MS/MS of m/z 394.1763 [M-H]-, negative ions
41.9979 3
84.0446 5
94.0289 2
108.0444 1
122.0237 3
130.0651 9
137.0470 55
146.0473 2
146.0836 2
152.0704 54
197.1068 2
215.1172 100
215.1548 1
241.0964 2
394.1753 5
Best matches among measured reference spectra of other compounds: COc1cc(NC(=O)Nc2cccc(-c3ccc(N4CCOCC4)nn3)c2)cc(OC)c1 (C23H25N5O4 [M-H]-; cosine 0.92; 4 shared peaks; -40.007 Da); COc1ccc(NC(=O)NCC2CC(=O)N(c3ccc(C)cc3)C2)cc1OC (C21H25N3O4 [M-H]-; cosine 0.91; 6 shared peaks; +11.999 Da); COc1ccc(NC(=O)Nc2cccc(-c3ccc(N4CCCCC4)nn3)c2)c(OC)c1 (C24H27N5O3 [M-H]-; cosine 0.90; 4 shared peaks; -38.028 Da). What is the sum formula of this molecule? C22H25N3O4. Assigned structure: COc1cc(NC(=O)Nc2ccc3c(c2)CCCN3C(=O)C2CC2)cc(OC)c1. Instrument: Orbitrap ID-X. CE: stepped or merged NCE 15/20/60.
